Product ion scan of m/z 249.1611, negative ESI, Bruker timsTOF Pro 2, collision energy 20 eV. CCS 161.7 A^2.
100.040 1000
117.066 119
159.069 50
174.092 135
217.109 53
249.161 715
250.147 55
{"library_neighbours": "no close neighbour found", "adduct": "[M-H]-", "candidate_formulas": "C14H22N2O2 (+1.0 ppm), C7H22N8S (-1.7 ppm), C12H27O3P (-5.6 ppm); 7 CHNOPSFCl formulas within 10 ppm", "formula": "C14H22N2O2", "smiles": "Cc1cccc(C)c1C(C)NC(=O)NCC(C)O", "name": "1-[1-(2,6-dimethylphenyl)ethyl]-3-[(2R)-2-hydroxypropyl]urea"}
